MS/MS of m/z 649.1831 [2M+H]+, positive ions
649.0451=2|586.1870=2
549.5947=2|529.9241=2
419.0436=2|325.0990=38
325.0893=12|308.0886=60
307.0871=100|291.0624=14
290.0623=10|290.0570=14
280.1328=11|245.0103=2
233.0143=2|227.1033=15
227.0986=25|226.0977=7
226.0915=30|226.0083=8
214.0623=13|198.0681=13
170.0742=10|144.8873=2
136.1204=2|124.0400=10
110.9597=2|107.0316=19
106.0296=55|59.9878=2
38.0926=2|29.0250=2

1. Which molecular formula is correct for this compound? C13H16N4O4S
2. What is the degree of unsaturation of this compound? 8
3. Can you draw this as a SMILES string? NS(=O)(=O)c1nc(C(=O)NCC(O)C2CC2)n2ccccc12
4. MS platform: Bruker timsTOF Pro 2
5. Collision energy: stepped 20/40/60 eV
6. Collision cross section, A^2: 232.9
